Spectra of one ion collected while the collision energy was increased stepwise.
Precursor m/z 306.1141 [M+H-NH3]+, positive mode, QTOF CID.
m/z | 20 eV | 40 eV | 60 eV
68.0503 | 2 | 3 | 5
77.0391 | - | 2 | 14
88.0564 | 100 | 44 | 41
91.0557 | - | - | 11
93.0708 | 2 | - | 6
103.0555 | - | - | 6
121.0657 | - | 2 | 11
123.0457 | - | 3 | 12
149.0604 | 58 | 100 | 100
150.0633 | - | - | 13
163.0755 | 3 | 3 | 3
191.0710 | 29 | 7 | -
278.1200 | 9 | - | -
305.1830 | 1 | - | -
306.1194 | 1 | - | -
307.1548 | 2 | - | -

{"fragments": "88.0564 C4H7FN+, 77.0391 C6H5+", "formula": "C16H19FN2O4", "smiles": "O=C(N)C1CC(F)CN1C(=O)CCc1ccc2c(c1)OCCO2"}
